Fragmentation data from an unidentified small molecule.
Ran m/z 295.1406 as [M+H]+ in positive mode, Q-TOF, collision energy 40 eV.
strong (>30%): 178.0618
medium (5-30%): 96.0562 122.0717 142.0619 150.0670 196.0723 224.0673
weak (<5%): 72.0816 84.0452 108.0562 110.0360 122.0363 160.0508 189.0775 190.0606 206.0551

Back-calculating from [M+H]+, 295.1406 - 1.0073 yields a neutral mass of 294.1333 Da.
At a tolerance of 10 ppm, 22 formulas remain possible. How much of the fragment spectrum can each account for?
C13H18N4O4 +1.8 ppm, 100%
C11H23N2O5P -3.9 ppm, 99%
C12H23ClN2O4 -4.5 ppm, 98%
C13H18F4N2O -7.5 ppm, 92%
Tie-break: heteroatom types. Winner C13H18N4O4 (+1.8 ppm, RDBE 7); runner-up C11H23N2O5P needs more element kinds.
Assigned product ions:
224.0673 C9H10N3O4+, loss of C4H9N
196.0723 C8H10N3O3+, loss of C5H9NO
178.0618 C8H8N3O2+, loss of C5H11NO2
150.0670 C7H8N3O+, loss of C6H11NO3
142.0619 C5H8N3O2+, loss of C8H11NO2
122.0717 C6H8N3+, loss of C7H11NO4
96.0562 C4H6N3+, loss of C9H13NO4
Substructure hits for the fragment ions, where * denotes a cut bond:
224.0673 *C(=O)CC(*)C(=O)Nc1ccn(CC(=O)O)n1
142.0619 *Nc1ccn(CC(=O)O)n1
96.0562 *Cn1ccc(N*)n1
It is 2-{3-[5-oxo-1-(propan-2-yl)pyrrolidine-3-amido]-1H-pyrazol-1-yl}acetic acid, C13H18N4O4; SMILES string CC(C)N1CC(C(=O)Nc2ccn(CC(=O)O)n2)CC1=O.
